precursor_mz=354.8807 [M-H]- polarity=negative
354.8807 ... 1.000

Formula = C8H6ClIN2O2S
Smiles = CS(=O)(=O)c1nc2cc(I)c(Cl)cc2[nH]1
Instrument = Orbitrap ID-X
Collision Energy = 20% (normalized)
